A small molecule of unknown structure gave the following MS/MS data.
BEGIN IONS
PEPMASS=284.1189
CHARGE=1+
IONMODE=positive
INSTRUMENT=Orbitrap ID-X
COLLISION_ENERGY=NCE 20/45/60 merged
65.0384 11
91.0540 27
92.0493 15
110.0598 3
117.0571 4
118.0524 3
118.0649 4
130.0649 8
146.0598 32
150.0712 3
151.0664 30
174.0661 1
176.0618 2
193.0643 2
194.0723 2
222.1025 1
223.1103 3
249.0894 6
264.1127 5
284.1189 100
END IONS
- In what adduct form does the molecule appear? [M+H]+
- So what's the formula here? C16H14FN3O
- Proposed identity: afloqualone
- Resolved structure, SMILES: Cc1ccccc1-n1c(CF)nc2ccc(N)cc2c1=O
